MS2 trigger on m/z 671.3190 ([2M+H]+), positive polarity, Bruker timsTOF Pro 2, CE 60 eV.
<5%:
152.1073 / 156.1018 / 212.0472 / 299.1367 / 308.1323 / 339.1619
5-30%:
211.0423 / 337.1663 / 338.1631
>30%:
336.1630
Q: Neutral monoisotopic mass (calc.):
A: 335.1555
Q: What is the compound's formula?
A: C18H25NO3S
Q: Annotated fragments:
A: 336.1630 C18H26NO3S+; 211.0423 C10H11O3S+
Q: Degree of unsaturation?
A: 7
Q: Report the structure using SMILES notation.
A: c1(C(=O)N2CCC3(CCC3)CC2)cc(S(C)(=O)=O)cc(C)c1C
